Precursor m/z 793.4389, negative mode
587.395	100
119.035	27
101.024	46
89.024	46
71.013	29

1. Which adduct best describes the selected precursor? [M-H]-
2. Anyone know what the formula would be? C42H66O14
3. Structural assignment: CC1OC(OC2CCC3(C)C(CCC4(C)C3CC=C3C5CC(C)(C)CCC5(C(=O)OC5OC(CO)C(O)C(O)C5O)CCC34C(=O)O)C2(C)C)C(O)C(O)C1O
4. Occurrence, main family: Rubiaceae
5. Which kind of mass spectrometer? Orbitrap ID-X
6. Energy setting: NCE 20/30/60 merged
